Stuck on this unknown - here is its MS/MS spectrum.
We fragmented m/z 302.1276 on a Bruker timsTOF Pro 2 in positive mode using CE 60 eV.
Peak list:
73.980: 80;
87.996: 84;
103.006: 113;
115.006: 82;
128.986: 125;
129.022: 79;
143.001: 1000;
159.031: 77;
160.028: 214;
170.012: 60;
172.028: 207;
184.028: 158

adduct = [M+H]+
formula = C13H20ClN3O3
smiles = COCC1CN(c2nc(OC)ncc2Cl)CC(C)(C)O1
